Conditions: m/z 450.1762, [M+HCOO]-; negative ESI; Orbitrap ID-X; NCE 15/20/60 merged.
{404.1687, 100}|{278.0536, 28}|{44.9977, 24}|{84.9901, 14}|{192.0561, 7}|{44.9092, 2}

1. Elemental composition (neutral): C20H22F3N5O
2. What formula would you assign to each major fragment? 404.1687 C20H21F3N5O-; 192.0561 C12H6N3-; 84.9901 CF3O-
3. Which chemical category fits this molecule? Imidazoles
4. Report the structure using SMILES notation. CN1CCC(CNc2ccc3ncc(-c4cccc(OC(F)(F)F)c4)n3n2)CC1
